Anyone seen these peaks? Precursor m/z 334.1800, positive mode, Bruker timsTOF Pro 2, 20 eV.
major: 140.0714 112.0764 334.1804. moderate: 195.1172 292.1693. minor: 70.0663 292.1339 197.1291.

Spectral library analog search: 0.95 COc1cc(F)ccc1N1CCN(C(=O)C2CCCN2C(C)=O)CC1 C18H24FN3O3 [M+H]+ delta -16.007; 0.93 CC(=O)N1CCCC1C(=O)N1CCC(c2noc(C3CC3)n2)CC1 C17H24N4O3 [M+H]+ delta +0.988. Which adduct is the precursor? [M+H]+. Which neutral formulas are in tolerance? C14H27N3O4S (+1.5 ppm), C11H25F2N3O6 (+4.7 ppm), C15H28NO5P (+6.6 ppm), C12H26F3N3O2S (+8.8 ppm); 31 CHNOPSFCl formulas within 10 ppm. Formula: C14H27N3O4S. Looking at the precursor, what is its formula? C14H28N3O4S+. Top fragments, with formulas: 292.1693 C12H26N3O3S+, 195.1172 C7H19N2O2S+, 140.0714 C7H10NO2+, 112.0764 C6H10NO+, 70.0663 C4H8N+. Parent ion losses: C2H2O (ketene) to 292.1693. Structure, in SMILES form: N(CCCNC(=O)C1CCCN1C(C)=O)(C(C)C)S(C)(=O)=O.
